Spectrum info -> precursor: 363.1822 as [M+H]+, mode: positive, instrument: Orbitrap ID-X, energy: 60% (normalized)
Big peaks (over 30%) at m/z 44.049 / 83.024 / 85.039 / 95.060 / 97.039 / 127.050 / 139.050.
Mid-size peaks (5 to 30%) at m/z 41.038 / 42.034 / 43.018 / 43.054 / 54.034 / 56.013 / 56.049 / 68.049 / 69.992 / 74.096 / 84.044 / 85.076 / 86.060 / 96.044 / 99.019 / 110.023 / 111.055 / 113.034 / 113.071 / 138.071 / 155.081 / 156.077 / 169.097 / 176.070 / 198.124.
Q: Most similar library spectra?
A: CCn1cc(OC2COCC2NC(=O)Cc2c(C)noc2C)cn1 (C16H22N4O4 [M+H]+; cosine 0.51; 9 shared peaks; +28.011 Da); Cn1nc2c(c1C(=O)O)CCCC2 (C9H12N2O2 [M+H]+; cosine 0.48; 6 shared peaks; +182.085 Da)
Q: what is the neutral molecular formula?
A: C18H23FN4O3
Q: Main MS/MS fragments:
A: 139.050 C6H7N2O2+; 127.050 C5H7N2O2+; 97.039 C4H5N2O+
Q: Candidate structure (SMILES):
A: C1(=O)N(C(C)C)C(=O)NC12CCN(C(=O)Nc1ccc(CC)c(F)c1)C2
